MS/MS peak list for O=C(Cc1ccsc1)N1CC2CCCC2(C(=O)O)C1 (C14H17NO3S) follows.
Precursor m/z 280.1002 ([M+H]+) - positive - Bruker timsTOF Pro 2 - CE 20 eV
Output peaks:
abundant (over 30%):
110.0971 [C7H12N+] 156.1024 [C8H14NO2+] 234.0953 [C13H16NOS+] 280.1009 [C14H18NO3S+]
less abundant (5 to 30%):
97.0115 [C5H5S+] 138.0920 [C8H12NO+] 262.0903 [C14H16NO2S+]
